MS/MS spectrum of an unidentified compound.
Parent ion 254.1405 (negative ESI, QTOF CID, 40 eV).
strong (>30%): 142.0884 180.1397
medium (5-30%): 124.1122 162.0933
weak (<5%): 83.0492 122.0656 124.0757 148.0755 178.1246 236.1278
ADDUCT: [M-H]-
NEUTRAL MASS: 255.1471
FORMULA: C13H21NO4
RDBE: 4
SMILES: CC1CCCN(C(=O)C2CCCOC2)C1C(=O)O
